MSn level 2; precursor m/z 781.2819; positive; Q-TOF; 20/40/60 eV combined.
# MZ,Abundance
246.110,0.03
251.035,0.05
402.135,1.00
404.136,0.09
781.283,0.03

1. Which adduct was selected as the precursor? [2M+Na]+
2. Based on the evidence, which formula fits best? C19H25NO5S
3. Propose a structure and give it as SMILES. Cc1ccc(S(=O)(=O)CCC(=O)N2C(C(=O)O)CC3CCCCC32)cc1
